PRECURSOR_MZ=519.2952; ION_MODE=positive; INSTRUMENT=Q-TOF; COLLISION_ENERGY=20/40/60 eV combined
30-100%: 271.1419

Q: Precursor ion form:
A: [2M+Na]+
Q: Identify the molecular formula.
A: C14H20N2O2
